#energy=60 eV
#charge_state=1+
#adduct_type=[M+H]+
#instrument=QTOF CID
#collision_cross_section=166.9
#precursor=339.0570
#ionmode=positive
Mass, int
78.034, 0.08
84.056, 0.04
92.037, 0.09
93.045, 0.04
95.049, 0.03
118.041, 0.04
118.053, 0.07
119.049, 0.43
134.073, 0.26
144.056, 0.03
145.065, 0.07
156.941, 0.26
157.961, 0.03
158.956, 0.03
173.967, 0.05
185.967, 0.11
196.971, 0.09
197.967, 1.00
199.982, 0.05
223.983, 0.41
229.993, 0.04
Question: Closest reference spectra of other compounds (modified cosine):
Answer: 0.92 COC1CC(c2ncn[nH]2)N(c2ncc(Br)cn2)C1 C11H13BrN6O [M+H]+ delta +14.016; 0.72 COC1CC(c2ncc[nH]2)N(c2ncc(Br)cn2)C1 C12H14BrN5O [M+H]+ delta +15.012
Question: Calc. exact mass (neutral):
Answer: 338.0491
Question: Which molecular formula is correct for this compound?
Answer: C12H15BrN6O
Question: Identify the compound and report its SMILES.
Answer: COC1CC(c2nc(C)n[nH]2)N(c2ncc(Br)cn2)C1
